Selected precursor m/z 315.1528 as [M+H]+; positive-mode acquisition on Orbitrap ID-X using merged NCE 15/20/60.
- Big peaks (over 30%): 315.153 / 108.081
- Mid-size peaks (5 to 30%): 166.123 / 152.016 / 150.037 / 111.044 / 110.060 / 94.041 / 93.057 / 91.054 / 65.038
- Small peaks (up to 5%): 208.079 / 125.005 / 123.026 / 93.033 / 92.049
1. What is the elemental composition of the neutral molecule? C18H22N2OS
2. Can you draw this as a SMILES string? CCCCOc1ccc(NC(=S)Nc2ccc(C)cc2)cc1
3. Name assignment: 1-(4-butoxyphenyl)-3-(4-methylphenyl)thiourea
